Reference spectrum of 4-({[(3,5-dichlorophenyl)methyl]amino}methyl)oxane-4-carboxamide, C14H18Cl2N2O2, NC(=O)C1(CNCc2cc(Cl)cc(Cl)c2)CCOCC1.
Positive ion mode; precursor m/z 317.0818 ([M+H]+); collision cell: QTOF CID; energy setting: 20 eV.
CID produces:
big peaks (> 30 %): 188.0034, 317.0825
mid-size peaks (5–30 %): 130.0867, 158.9769, 300.0559
small peaks (≤ 5 %): 85.0650, 113.0604
CCS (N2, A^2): 175.2
